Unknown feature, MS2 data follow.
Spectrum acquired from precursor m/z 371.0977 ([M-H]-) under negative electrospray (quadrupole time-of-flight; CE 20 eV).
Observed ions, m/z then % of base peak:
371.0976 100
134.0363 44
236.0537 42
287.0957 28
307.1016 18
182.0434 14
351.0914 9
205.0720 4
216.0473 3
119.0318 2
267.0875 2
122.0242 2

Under [M-H]-, neutral M equals 371.0977 + 1.0073 = 372.1050 Da.
Accurate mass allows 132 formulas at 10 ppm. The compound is C15H15F3N4O4 (+1.2 ppm, 9 rings plus double bonds).
Major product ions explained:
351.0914 C15H13F2N4O4-, loss of hydrogen fluoride (FH)
307.1016 C14H13F2N4O2-, loss of CHFO2
236.0537 C9H9F3NO3-, loss of C6H5N3O
205.0720 C9H9N4O2-, loss of C6H5F3O2
182.0434 C6H7F3NO2-, loss of C9H7N3O2
134.0363 C6H4N3O-, loss of C9H10F3NO3
Putative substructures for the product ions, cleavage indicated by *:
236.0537 *CCC(=O)N1CC(C(=O)O)C(C(F)(F)F)C1
205.0720 *N(*)C(=O)CCn1nc2ccccn2c1=O
182.0434 *N1CC(C(=O)O)C(C(F)(F)F)C1
134.0363 *n1nc2ccccn2c1=O
ID: O=C(O)C1CN(C(=O)CCn2nc3ccccn3c2=O)CC1C(F)(F)F  FORMULA: C15H15F3N4O4
